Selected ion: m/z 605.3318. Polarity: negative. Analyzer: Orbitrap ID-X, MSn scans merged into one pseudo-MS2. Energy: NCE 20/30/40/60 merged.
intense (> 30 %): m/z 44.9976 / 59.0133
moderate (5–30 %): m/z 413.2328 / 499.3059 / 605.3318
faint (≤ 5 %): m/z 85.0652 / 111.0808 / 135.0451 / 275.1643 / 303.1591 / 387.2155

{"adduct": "[M+HCOO]-", "candidate_formulas": "C25H49Cl2F3N6 (-2.1 ppm), C32H48O8 (-2.4 ppm), C25H48N6O6S (-3.6 ppm); 114 CHNOPSFCl formulas within 5 ppm", "formula": "C32H48O8", "fragments": "499.3059 C30H43O6-, 413.2328 C25H33O5-, 275.1643 C17H23O3-, 85.0652 C5H9O-, 59.0133 C2H3O2-, 44.9976 CHO2-", "diagnostic_ions": "59.0133 = acetate or sugar cross-ring ion", "smiles": "CC(=O)OC(C)(C)C=CC(=O)C(C)(O)C1C(O)CC2(C)C3CC=C4C(CC(O)C(O)C4(C)C)C3(C)C(=O)CC12C", "name": "CUCURBITACIN Q1"}
